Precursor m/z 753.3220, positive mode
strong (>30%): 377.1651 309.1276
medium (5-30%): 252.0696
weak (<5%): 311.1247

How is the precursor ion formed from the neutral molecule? [2M+H]+
Suggest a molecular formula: C18H24N4O3S
Instrument: Bruker timsTOF Pro 2
Collision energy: 60 eV
CCS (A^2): 256.2
